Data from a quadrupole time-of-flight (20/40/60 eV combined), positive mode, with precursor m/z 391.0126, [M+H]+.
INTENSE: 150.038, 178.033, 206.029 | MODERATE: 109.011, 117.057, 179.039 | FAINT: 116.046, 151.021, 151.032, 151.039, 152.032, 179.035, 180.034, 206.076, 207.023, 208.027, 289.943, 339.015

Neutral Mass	390.0038
Precursor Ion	C17H16BrN2O2S+
Fragments	206.029 C10H8NO2S+, 178.033 C9H8NOS+, 151.032 C7H7N2S+, 150.038 C8H8NS+, 117.057 C8H7N+, 109.011 C6H5S+
Formula	C17H15BrN2O2S
Rdbe	11
Groups	amide; lactam; thioether; benzene ring; aryl bromide
Name	N-(2-bromo-4-methylphenyl)-2-(3-oxo-3,4-dihydro-2H-1,4-benzothiazin-4-yl)acetamide
Smiles	Cc1ccc(NC(=O)CN2C(=O)CSc3ccccc32)c(Br)c1
